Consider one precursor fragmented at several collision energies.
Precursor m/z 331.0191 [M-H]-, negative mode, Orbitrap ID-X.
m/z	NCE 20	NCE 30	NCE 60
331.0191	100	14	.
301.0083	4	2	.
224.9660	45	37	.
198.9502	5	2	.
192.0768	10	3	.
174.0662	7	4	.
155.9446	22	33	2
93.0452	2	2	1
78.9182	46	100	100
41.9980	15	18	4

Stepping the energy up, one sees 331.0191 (C14H12BrN4O-) lose its lead to 78.9182 (Br-).
Fragment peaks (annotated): 224.9660 C8H6BrN2O-, 155.9446 C5H3BrN-, 78.9182 Br-, 41.9980 CNO-
What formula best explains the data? C14H13BrN4O
Resolved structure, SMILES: O=C(NC1CN(c2ccccn2)C1)c1cncc(Br)c1
